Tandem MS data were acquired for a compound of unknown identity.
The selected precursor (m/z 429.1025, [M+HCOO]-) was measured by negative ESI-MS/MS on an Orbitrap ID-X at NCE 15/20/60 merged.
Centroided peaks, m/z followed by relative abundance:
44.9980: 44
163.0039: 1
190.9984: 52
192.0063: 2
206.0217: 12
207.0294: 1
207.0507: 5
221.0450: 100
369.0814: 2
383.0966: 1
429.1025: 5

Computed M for [M+HCOO]-: 429.1025 - 44.9982 = 384.1043
83 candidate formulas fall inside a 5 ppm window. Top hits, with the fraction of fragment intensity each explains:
C14H12N10O4 0.0 ppm, 100%
C18H21FO6S 0.0 ppm, 100%
C16H15F3N4O4 -0.6 ppm, 100%
C14H20N6O3S2 +1.2 ppm, 100%
C17H20O10 -3.5 ppm, 100%
Rather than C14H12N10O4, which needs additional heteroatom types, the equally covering C17H20O10 is selected (-3.5 ppm, RDBE 8).
Which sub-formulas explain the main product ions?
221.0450 C11H9O5-, loss of C7H12O7
206.0217 C10H6O5-, loss of C8H15O7
44.9980 CHO2-, loss of C17H20O10
Pieces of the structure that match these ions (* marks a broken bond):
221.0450 *Oc1c(OC)c(OC)cc2ccc(=O)oc12
The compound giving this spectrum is 6,7-dimethoxy-8-[(2S,3R,4S,5S,6R)-3,4,5-trihydroxy-6-(hydroxymethyl)oxan-2-yl]oxychromen-2-one, C17H20O10, SMILES COc1cc2ccc(=O)oc2c(OC2OC(CO)C(O)C(O)C2O)c1OC.
Which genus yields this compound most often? Salsola
